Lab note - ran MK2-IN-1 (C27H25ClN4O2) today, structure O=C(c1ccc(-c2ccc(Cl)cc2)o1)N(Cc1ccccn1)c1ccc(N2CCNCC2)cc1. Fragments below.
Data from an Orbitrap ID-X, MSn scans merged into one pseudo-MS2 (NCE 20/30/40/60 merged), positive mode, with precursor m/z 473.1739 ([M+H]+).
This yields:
90.0336 5 C6H4N+
119.0603 6 C7H7N2+
133.0759 24 C8H9N2+
134.0837 4 C8H10N2+
136.0756 7
145.0394 8
146.0473 11
147.0915 5 C9H11N2+
149.0152 52 C9H6Cl+
161.0708 100
176.1183 9 C10H14N3+
203.1051 28
205.0050 48 C11H6ClO2+
211.1103 16 C13H13N3+
226.1338 97 C14H16N3+
268.1680 64
295.1552 81 C17H19N4O+
339.0889 71 C19H16ClN2O2+
381.1234 46 C21H20ClN3O2+
473.1734 50 C27H26ClN4O2+
